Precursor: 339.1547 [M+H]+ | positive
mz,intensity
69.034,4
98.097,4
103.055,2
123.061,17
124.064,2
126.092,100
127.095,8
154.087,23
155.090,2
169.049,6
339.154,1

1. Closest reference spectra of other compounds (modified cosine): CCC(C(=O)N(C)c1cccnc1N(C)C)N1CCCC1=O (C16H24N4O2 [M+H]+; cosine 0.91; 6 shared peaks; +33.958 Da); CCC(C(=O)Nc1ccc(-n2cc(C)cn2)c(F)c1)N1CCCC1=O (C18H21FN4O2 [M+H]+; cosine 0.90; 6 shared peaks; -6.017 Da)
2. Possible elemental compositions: C18H27O2PS (+1.4 ppm), C15H17F3N6 (+2.2 ppm), C17H23FN2O2S (+2.9 ppm), C15H31O2PS2 (-8.5 ppm); 52 CHNOPSFCl formulas within 10 ppm
3. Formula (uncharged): C17H23FN2O2S
4. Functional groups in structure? amide; lactam; thioether; benzene ring; aryl fluoride
5. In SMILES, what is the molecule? C(NC(=O)C(CC)N1CCCC1=O)c1ccc(F)cc1CSC
6. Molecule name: N-({4-fluoro-2-[(methylsulfanyl)methyl]phenyl}methyl)-2-(2-oxopyrrolidin-1-yl)butanamide
7. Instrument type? Bruker timsTOF Pro 2
8. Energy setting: 20/40/60 eV combined
9. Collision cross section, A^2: 177.8
